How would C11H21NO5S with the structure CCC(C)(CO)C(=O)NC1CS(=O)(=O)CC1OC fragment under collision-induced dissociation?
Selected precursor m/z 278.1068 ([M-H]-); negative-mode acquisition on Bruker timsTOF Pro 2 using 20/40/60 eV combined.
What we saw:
msms = [(100.0778,100),(246.0811,72),(130.0870,37),(216.0702,24),(78.9866,24),(63.9634,10),(152.1084,6),(147.0128,5),(147.0098,4),(84.0460,3),(120.0807,3)]
Collision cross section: 160.9
